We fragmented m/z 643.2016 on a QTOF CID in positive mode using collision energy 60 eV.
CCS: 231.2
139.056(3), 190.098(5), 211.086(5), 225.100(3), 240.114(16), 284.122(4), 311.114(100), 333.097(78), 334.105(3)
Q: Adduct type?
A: [2M+Na]+
Q: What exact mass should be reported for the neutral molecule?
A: 310.1066
Q: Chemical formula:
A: C16H14N4O3
Q: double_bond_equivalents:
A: 12
Q: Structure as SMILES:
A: Cc1ccccc1C=Cc1nc2c(=O)[nH]c(=O)n(C)c2nc1O
